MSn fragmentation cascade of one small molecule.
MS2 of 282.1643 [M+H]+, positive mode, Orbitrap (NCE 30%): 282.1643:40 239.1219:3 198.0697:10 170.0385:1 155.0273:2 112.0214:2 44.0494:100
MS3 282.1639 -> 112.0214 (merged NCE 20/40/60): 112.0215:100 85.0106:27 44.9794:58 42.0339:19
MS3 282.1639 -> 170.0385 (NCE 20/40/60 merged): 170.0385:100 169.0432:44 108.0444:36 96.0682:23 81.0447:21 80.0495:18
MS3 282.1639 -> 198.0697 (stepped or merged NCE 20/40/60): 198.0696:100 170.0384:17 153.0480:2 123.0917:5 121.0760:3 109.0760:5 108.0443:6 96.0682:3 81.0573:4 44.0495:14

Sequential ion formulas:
C14H24N3OS+ -(C8H16)-> C6H8N3OS+
C14H24N3OS+ -(C6H12)-> C8H12N3OS+
Formula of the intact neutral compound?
C14H23N3OS
Proposed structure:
c1(C2=CCCN(C)C2)nsnc1OCCCCCC
Annotated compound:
Xanomeline
